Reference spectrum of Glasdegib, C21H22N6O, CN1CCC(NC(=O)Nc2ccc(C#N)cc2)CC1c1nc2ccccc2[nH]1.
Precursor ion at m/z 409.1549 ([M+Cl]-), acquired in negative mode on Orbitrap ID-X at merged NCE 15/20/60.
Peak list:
strong (>30%): 229.145 [C13H17N4-] 373.177 [C21H21N6O-]
medium (5-30%): 117.046 [C7H5N2-] 255.124 [C14H15N4O-] 409.153
weak (<5%): 41.998 [CNO-] 212.119 [C13H14N3-]
